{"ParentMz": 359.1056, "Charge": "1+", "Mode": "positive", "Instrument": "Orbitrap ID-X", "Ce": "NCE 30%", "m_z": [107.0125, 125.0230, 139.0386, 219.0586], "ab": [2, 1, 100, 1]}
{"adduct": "[M+H]+", "candidate_formulas": "C21H15ClN4 (-0.6 ppm), C18H18N2O4S (-1.1 ppm), C12H24Cl2N4O2S (-3.9 ppm), C10H17ClF2N6O4 (+4.3 ppm); 62 CHNOPSFCl formulas within 5 ppm", "formula": "C18H18N2O4S", "fragments": "139.0386 C7H7O3+", "smiles": "COC(=O)c1coc(Cn2cnc3sc4c(c3c2=O)CCC(C)C4)c1"}
